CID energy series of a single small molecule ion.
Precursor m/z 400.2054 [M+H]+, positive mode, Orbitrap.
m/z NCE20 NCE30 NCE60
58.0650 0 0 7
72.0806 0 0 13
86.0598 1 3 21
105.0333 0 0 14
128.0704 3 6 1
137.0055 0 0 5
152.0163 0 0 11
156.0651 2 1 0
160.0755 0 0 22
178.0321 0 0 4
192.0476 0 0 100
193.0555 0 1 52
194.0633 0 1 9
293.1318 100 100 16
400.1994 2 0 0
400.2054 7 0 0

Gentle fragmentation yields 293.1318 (C15H21N2O2S+) as the main ion, while stronger fragmentation makes 192.0476 (C10H10NOS+) the main ion.
Formula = C22H29N3O2S
Smiles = CC(C)NC(=O)CSc1ccccc1C(=O)N(C)CCN(C)c1ccccc1
